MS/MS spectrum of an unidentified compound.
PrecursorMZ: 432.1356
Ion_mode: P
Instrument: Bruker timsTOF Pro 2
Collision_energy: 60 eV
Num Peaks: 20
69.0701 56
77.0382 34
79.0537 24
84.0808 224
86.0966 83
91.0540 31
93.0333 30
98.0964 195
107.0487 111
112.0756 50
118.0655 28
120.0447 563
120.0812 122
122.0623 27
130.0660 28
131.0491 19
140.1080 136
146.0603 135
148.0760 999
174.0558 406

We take [M+Na]+, so the intact neutral weighs 432.1356 - 22.9892 = 409.1464 Da.
Of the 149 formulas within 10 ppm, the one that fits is C22H23N3O3S (+0.9 ppm, RDBE 13).
Reading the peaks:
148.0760 C9H10NO+, loss of C13H13N2NaO2S
146.0603 C9H8NO+, loss of C13H15N2NaO2S
140.1080 C8H14NO+, loss of C14H9N2NaO2S
120.0812 C8H10N+, loss of C14H13N2NaO3S
120.0447 C7H6NO+, loss of C15H17N2NaO2S
98.0964 C6H12N+, loss of C16H11N2NaO3S
84.0808 C5H10N+, loss of C17H13N2NaO3S; tetrahydropyridinium (piperidine type)
Parts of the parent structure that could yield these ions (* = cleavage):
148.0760 *CN1CC(*)Oc2ccccc21
146.0603 *CN1CC(*)Oc2ccccc21
140.1080 *CC(*)C(=O)N1CCCCC1
84.0808 *N1CCCCC1
On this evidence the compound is 2-(piperidine-1-carbonyl)-4-{[5-(thiophen-2-yl)-1,2-oxazol-3-yl]methyl}-3,4-dihydro-2H-1,4-benzoxazine (C22H23N3O3S), SMILES c1(-c2cc(CN3CC(C(=O)N4CCCCC4)Oc4ccccc43)no2)cccs1.
